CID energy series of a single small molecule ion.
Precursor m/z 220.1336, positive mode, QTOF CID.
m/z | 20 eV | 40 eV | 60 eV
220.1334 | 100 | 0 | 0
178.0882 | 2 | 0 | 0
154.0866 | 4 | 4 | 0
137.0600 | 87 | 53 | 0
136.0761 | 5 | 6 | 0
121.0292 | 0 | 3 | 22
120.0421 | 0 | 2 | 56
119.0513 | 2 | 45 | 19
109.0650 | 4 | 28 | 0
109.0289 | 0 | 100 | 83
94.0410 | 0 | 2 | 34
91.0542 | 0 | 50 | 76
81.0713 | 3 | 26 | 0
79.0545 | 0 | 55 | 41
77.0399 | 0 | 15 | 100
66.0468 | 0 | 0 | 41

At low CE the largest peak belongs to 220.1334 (C13H18NO2+); by high CE, 77.0399 (C6H5+) is largest.
- What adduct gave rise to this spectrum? [M+H-CH3OH]+
- Major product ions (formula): 137.0600 C8H9O2+; 121.0292 C7H5O2+; 119.0513 C8H7O+; 109.0650 C7H9O+; 109.0289 C6H5O2+; 94.0410 C6H6O+; 91.0542 C7H7+; 81.0713 C6H9+
- Empirical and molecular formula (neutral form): C14H21NO3
- Output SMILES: COCC(NC(=O)c1occc1C(C)C)C1CC1
